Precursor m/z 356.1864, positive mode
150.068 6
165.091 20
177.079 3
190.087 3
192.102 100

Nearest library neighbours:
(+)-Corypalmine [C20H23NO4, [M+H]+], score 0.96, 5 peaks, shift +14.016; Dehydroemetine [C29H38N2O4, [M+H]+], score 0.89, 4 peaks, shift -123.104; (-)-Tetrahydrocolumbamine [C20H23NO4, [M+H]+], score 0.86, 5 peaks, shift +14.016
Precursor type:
[M+H]+
Formulas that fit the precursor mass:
C14H31ClN3O3P (-0.1 ppm), C21H25NO4 (+2.2 ppm), C13H29N3O6S (+4.0 ppm); 21 CHNOPSFCl formulas within 5 ppm
Best-fit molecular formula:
C21H25NO4
Product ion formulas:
192.102 C11H14NO2+, 177.079 C10H11NO2+, 165.091 C10H13O2+, 150.068 C9H10O2+
State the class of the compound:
Protoberberine alkaloids and derivatives
Give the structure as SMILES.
C12Cc3ccc(OC)c(OC)c3CN1CCc1cc(OC)c(OC)cc12
Molecule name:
Rotundine
Most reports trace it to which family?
Papaveraceae
Instrument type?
Orbitrap ID-X
Collision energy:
NCE 45
